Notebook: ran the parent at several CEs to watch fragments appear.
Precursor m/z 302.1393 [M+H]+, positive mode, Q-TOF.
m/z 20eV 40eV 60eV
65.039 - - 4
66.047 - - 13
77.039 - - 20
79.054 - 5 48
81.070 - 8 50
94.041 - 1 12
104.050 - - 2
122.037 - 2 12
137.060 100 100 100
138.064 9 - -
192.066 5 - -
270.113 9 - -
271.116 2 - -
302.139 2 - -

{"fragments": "137.060 C8H9O2+; 122.037 C7H6O2+; 94.041 C6H6O+; 81.070 C6H9+; 79.054 C6H7+; 77.039 C6H5+; 66.047 C5H6+", "formula": "C17H19NO4", "smiles": "CCc1oc(C(=O)N(C)c2ccccc2C(=O)OC)cc1C"}
